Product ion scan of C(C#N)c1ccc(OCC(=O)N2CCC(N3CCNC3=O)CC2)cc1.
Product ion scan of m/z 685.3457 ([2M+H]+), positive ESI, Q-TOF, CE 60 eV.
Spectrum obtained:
ABUNDANT: m/z 343.176 [C18H23N4O3+] 257.129 [C15H17N2O2+] 229.134 [C14H17N2O+]
LESS ABUNDANT: m/z 146.061 [C9H8NO+] 84.081 [C5H10N+] 210.125 [C10H16N3O2+] 203.082 [C11H11N2O2+] 87.055 [C3H7N2O+] 125.084 239.118 [C15H15N2O+] 82.065 [C5H8N+] 139.087 [C7H11N2O+] 325.165 [C18H21N4O2+] 96.082 [C6H10N+] 125.071 [C6H9N2O+] 97.088 [C6H11N+] 170.130 [C8H16N3O+] 124.077 [C7H10NO+]
LOW ABUNDANCE: m/z 99.056 [C4H7N2O+] 83.074 [C5H9N+]
Ion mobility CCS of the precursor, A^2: 244.4
